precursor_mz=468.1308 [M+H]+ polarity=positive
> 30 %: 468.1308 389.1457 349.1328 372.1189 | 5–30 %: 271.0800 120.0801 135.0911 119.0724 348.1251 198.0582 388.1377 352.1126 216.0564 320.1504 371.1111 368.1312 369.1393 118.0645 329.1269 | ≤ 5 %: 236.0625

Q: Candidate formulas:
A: C20H20F3N5O3S (-0.8 ppm), C13H23ClF4N7O3P (+2.3 ppm), C27H24Cl2FNO (+3.5 ppm), C14H25ClF3N5O5S (+3.9 ppm), C20H23FN3O7P (-4.8 ppm); 159 CHNOPSFCl formulas within 5 ppm
Q: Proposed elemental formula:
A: C20H20F3N5O3S
Q: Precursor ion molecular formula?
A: C20H21F3N5O3S+
Q: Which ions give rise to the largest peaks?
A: 389.1457 C19H18F3N5O+; 388.1377 C19H17F3N5O+; 371.1111 C19H14F3N4O+; 348.1251 C19H15FN5O+; 320.1504 C18H18N5O+; 198.0582 C9H12NO2S+; 135.0911 C8H11N2+; 120.0801 C8H10N+
Q: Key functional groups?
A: phenol, aniline nitrogen, sulfonamide, benzene ring, pyrimidine, trifluoromethyl
Q: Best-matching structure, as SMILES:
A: CN(c1cccc(CNc2nc(Nc3ccc(O)cc3)ncc2C(F)(F)F)c1)S(C)(=O)=O
Q: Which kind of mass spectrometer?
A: Orbitrap ID-X
Q: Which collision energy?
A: merged NCE 20/45/60
